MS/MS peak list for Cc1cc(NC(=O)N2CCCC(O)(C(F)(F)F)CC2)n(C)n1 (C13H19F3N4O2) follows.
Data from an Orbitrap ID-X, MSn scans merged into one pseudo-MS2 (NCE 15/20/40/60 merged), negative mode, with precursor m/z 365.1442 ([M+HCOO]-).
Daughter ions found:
41.998	58	CNO-
44.998	32
57.034	109	C3H5O-
68.995	301	CF3-
95.049	43	C4H5N3-
110.072	305	C5H8N3-
112.077	374	C6H10NO-
138.056	43	C7H8NO2-
182.080	210	C7H11F3NO-
249.135	196	C12H17N4O2-
319.139	999	C13H18F3N4O2-
